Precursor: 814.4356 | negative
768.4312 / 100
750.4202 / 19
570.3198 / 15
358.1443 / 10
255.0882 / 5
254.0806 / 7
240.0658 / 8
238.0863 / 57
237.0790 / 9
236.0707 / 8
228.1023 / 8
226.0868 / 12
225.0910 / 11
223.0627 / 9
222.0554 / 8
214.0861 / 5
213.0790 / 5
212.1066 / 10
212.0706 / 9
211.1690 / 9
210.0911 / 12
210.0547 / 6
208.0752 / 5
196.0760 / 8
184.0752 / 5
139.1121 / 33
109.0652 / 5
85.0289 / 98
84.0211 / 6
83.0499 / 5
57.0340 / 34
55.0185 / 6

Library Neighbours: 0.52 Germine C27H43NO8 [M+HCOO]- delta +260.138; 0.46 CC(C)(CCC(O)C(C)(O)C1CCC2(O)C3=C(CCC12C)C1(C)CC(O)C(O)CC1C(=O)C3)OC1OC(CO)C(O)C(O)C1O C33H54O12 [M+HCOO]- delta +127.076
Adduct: [M+HCOO]-
Formula: C43H63NO11
Fragments: 768.4312 C43H62NO11-; 85.0289 C4H5O2-; 57.0340 C3H5O-
Neutral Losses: CH2O2 (formic acid from the adduct) to 768.4312
Groups: lactone; alcohol; methoxy
Smiles: COC1CC(OC2C(C)=CCC3CC(CC4(CCC(C)C(C5CCCCC5)O4)O3)OC(=O)C3C=C(C)C(=NO)C4OCC(=CC=CC2C)C34O)OC(C)C1O
Name: selamectin
Instrument: Orbitrap ID-X
Collision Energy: NCE 15/20/60 merged
